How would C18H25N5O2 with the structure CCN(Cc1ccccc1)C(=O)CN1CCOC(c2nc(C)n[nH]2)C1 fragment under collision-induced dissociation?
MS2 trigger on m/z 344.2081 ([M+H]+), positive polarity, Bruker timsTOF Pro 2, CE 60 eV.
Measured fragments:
| m/z | rel. int. |
|---|---|
| 181.109 | 80 |
| 153.114 | 112 |
| 151.099 | 66 |
| 134.072 | 96 |
| 124.088 | 38 |
| 122.072 | 43 |
| 110.072 | 999 |
| 98.061 | 196 |
| 96.056 | 39 |
| 91.055 | 126 |
| 84.056 | 43 |
| 84.045 | 61 |
Ion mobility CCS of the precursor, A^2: 185.3
